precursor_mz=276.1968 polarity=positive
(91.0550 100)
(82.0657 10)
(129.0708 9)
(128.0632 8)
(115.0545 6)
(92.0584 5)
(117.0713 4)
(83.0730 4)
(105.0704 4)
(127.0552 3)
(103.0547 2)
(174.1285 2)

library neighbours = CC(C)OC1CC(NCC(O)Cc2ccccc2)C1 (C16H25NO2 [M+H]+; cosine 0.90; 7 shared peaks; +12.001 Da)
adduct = [M+H]+
formula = C17H25NO2
smiles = CCC(C)C(=O)N1CCCC(CO)(c2ccccc2)C1
instrument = Bruker timsTOF Pro 2
collision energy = 60 eV
ccs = 164.1
